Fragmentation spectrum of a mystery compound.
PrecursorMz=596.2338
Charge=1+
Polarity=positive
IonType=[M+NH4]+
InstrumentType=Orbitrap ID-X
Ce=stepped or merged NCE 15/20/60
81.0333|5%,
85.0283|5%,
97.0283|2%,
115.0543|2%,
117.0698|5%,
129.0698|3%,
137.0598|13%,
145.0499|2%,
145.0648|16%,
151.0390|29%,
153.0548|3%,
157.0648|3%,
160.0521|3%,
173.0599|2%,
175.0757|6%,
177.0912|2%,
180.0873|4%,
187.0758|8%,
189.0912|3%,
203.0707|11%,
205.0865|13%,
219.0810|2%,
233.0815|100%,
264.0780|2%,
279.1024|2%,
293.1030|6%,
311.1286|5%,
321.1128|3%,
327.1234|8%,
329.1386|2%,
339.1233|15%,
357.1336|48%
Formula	C28H34O13
Name	8-Hydroxypinoresinol-acetat
Smiles	C1(Oc2ccc(C3OCC4C(c5ccc(O)c(OC)c5)OCC34OC(C)=O)cc2OC)OC(CO)C(O)C(O)C1O
Main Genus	Olea
